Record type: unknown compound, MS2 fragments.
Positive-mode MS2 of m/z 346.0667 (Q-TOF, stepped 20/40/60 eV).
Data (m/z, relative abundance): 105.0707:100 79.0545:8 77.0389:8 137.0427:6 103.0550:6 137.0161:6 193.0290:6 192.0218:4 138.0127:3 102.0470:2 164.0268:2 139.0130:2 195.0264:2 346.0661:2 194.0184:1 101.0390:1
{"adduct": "[M+H]+", "formula": "C18H16ClNO2S", "smiles": "Cc1ccc(CS(=O)Cc2coc(-c3ccccc3Cl)n2)cc1"}
